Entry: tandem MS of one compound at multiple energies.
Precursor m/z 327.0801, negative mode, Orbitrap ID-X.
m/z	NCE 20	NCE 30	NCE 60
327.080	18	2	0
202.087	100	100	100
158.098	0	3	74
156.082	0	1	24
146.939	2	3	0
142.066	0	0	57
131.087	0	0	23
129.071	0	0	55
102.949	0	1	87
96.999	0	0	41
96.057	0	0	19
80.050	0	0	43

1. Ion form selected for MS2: [M-H]-
2. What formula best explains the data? C17H16N2O3S
3. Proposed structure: O=C1OC2(CCN(C(=O)Nc3cccs3)CC2)c2ccccc21
